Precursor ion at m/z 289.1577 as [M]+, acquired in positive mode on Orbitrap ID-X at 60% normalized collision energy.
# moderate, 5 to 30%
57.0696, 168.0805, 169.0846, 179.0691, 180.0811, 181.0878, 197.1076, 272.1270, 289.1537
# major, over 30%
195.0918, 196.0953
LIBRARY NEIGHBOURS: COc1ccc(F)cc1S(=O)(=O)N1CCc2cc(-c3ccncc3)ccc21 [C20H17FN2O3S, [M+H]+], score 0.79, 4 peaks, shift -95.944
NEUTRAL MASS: 289.1579
FORMULA: C19H19N3
PRECURSOR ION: C19H19N3+
GROUPS: aniline nitrogen, benzene ring
SMILES: c1(N)ccc(C(c2ccc(N)cc2)c2ccc(N)cc2)cc1
